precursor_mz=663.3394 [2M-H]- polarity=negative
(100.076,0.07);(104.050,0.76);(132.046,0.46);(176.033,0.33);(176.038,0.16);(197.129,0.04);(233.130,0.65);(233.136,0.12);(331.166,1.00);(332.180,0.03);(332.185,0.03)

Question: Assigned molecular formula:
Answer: C18H24N2O4
Question: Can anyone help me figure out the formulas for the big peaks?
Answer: 331.166 C18H23N2O4-; 233.130 C13H17N2O2-; 197.129 C10H17N2O2-; 132.046 C8H6NO-; 104.050 C7H6N-; 100.076 C5H10NO-
Question: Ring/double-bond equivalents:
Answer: 8
Question: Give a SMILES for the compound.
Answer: O=C(O)c1cccc(CNC(=O)N2CCC(OC3CCC3)CC2)c1
Question: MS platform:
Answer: Bruker timsTOF Pro 2
Question: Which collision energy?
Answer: 60 eV
Question: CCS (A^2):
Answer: 257.6
